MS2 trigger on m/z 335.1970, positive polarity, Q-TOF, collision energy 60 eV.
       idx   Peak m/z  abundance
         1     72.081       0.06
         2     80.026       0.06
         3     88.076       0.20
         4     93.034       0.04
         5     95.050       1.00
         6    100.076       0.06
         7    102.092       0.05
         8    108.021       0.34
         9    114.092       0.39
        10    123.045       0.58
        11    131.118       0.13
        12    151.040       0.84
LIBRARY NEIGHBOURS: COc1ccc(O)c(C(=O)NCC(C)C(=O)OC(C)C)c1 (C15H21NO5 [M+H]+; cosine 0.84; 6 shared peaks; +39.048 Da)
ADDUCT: [M+H]+
NEUTRAL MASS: 334.1893
CANDIDATE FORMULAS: C18H32ClFS (0.0 ppm), C18H26N2O4 (+1.4 ppm), C13H26F4N2O3 (+5.3 ppm), C16H25F3N2O2 (+8.7 ppm); 27 CHNOPSFCl formulas within 10 ppm
FORMULA: C18H26N2O4
PRECURSOR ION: C18H27N2O4+
DIAGNOSTIC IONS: 100.076 = methylene-morpholinium
SMILES: COc1ccc(O)c(C(=O)N(CC2CC2)CC2CN(C)CCO2)c1
